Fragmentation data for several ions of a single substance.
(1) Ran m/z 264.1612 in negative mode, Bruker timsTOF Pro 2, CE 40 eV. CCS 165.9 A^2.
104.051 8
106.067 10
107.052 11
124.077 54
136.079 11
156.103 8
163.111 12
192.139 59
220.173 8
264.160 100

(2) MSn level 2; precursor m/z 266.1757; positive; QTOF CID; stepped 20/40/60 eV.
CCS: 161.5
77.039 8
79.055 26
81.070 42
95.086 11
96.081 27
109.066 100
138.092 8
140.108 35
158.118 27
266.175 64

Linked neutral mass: 265.1685 from 264.1612 as [M-H]-, 265.1684 from 266.1757 as [M+H]+
1. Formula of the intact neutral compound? C15H23NO3
2. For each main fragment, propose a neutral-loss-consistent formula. from the [M-H]- precursor, 192.139 C12H18NO-, 136.079 C8H10NO-, 124.077 C7H10NO-, 107.052 C7H7O-, 106.067 C7H8N-
3. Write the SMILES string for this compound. O=C(O)CCC1CCCN(C(=O)C2C3CCCC32)C1
